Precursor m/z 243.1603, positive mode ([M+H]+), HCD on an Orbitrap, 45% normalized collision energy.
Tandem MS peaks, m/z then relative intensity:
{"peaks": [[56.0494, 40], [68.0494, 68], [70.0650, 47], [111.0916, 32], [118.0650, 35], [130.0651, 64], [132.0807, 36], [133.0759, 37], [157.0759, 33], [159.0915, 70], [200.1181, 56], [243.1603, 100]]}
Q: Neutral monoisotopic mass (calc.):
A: 242.1531
Q: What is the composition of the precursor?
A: C14H19N4+
Q: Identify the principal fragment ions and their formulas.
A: 200.1181 C12H14N3+; 159.0915 C10H11N2+; 68.0494 C4H6N+
Q: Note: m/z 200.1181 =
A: C12H14N3+
Q: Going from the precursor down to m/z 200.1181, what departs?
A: C2H5N
Q: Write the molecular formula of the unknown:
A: C14H18N4
Q: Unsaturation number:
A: 8
Q: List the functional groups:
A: secondary amine, aniline nitrogen, benzene ring, piperazine, pyrazole
Q: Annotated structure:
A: Cc1cc(N2CCNCC2)n(-c2ccccc2)n1
